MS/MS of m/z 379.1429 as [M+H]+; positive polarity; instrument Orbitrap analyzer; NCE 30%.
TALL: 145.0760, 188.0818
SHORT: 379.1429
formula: C17H22N4O4S
fragments: 188.0818 C10H10N3O+, 145.0760 C9H9N2+
rdbe: 9
smiles: CC(NC(=O)N1CCOC2(CCS(=O)(=O)C2)C1)c1nc2ccccc2[nH]1
